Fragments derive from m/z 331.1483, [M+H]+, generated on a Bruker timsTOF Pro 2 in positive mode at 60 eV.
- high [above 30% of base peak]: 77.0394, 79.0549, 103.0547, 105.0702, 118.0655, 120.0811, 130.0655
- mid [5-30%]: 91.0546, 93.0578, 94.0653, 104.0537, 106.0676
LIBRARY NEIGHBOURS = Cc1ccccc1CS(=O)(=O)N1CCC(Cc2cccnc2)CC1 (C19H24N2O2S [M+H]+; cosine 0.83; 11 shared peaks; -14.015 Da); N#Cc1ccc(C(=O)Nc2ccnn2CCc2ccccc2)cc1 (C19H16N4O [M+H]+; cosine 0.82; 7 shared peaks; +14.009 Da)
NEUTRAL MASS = 330.1402
CANDIDATE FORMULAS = C18H22N2O2S (+2.5 ppm), C8H23FN8OS2 (-3.0 ppm), C10H18N8O5 (+3.1 ppm), C12H22ClF3N4O (-7.3 ppm), C13H20F2N6S (-8.5 ppm); 60 CHNOPSFCl formulas within 10 ppm
FORMULA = C18H22N2O2S
FRAGMENTS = 130.0655 C9H8N+, 120.0811 C8H10N+, 118.0655 C8H8N+, 105.0702 C8H9+, 103.0547 C8H7+, 94.0653 C6H8N+, 79.0549 C6H7+, 77.0394 C6H5+
SMILES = c1cccc(NC2CCN(S(=O)(=O)c3ccc(C)c(C)c3)C2)c1
